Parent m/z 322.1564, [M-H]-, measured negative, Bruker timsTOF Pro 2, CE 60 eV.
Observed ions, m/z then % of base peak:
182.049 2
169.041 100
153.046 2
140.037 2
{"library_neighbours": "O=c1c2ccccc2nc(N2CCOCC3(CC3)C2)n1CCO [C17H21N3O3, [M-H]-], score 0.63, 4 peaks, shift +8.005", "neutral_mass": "323.1634", "formula": "C19H21N3O2", "fragments": "169.041 C10H5N2O-", "smiles": "C1CC(NC(=O)Cn2cc(C#N)c(=O)c3ccccc32)CCC1C"}
